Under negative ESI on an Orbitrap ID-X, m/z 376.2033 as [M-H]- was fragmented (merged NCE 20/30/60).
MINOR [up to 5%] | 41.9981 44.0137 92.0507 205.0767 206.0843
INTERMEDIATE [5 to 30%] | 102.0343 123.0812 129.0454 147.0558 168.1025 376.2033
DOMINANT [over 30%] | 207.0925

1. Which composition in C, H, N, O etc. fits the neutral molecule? C23H27N3O2
2. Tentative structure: O=C(NC1CCCCCC1CO)C(c1ccccc1)n1cnc2ccccc21
